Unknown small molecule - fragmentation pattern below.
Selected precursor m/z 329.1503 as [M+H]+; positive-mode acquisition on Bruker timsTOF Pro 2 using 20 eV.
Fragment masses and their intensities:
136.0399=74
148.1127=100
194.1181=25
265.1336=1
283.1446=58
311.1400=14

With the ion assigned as [M+H]+, the free molecule has mass 329.1503 - 1.0073 = 328.1430.
Tolerance 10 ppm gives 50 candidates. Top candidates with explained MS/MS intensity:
C11H20N8O2S +0.1 ppm, 100%
C15H21FN2O5 -1.3 ppm, 100%
C18H20N2O4 +2.2 ppm, 100%
Equal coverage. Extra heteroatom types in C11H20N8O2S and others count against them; C18H20N2O4 stands (+2.2 ppm, RDBE 10).
Working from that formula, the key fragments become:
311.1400 C18H19N2O3+, loss of water (H2O)
283.1446 C17H19N2O2+, loss of formic acid (or H2O + CO) (CH2O2)
194.1181 C11H16NO2+, loss of C7H5NO2
148.1127 C10H14N+, loss of C8H7NO4
136.0399 C7H6NO2+, loss of C11H15NO2
Our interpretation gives 2-[N-ethyl-1-(6-methyl-2-oxo-1,2-dihydropyridin-3-yl)formamido]-3-phenylpropanoic acid (C18H20N2O4): C(=O)(O)C(Cc1ccccc1)N(CC)C(=O)c1ccc(C)[nH]c1=O
